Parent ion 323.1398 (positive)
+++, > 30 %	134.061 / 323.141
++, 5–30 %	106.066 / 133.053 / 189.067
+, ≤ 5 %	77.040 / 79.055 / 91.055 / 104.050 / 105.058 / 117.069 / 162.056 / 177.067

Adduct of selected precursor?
[M+H]+
Possible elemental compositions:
C19H18N2O3 (+2.4 ppm), C17H20F2N2S (+3.1 ppm), C15H22F3O2P (+4.9 ppm), C17H15FN6 (-5.3 ppm); 47 CHNOPSFCl formulas within 10 ppm
Which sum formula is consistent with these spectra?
C19H18N2O3
Characteristic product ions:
91.055 = benzyl/tropylium; 77.040 = phenyl
Substructures:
amide; benzene ring; pyridine; furan
Identify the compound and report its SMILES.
Cc1ccc2oc(C(=O)N3COCCC3c3ccccc3)cc2n1
Which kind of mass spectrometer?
Bruker timsTOF Pro 2
Collision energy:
stepped 20/40/60 eV
CCS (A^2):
180.9
